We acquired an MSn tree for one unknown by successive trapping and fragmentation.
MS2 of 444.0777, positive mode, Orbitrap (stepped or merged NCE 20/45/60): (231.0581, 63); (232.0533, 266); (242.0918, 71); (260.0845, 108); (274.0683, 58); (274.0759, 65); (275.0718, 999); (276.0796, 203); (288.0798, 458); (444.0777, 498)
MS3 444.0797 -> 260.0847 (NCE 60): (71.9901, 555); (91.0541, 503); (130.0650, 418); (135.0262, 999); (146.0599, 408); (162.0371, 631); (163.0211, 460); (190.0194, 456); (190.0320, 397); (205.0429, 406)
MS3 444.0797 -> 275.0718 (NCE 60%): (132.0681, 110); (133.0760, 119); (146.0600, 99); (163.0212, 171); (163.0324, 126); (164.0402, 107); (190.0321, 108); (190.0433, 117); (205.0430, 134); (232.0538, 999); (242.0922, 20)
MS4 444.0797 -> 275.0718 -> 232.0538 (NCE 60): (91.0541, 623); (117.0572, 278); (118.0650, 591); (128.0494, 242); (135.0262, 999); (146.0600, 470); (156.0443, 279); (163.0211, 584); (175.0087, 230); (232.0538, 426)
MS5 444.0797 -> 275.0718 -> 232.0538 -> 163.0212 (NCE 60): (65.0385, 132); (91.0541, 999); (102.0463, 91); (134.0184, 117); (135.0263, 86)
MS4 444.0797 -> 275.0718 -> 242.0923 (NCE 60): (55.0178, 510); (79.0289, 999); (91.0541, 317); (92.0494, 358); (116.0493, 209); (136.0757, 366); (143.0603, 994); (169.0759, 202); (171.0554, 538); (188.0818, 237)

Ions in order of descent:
C21H19ClN3O4S+ -(C8H5ClO3)-> C13H14N3OS+
{"adduct": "[M+H]+", "formula": "C21H18ClN3O4S", "class": "Benzoxazines / Benzoxazinones", "smiles": "Cc1sc(NC(=O)COc2ccc(Cl)cc2)nc1-c1ccc2c(c1)NC(=O)C(C)O2"}
